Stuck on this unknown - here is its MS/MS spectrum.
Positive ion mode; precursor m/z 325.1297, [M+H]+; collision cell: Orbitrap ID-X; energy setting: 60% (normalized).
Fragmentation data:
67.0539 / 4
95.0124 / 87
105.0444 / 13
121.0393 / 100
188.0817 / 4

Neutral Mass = 324.1222
Precursor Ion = C17H17N4O3+
Fragments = 121.0393 C6H5N2O+, 105.0444 C6H5N2+, 95.0124 C5H3O2+
Formula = C17H16N4O3
Rdbe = 12
Groups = amide; pyridine; piperidine; furan
Smiles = O=C(c1ccco1)N1CCCC(c2nc(-c3ccncc3)no2)C1
